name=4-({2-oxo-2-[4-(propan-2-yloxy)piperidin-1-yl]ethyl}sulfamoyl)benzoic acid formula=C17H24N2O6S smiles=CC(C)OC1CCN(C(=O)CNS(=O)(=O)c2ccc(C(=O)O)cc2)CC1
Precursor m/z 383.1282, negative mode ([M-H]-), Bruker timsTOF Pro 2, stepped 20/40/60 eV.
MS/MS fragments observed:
77.039 3 <C6H5->; 141.001 59 <C6H5O2S->; 156.012 10 <C6H6NO2S->; 213.034 3 <C8H9N2O3S->; 279.081 22 <C13H15N2O3S->; 297.091 28 <C13H17N2O4S->; 339.137 15 <C16H23N2O4S->; 383.128 100 <C17H23N2O6S->
Ion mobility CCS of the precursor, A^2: 184.5
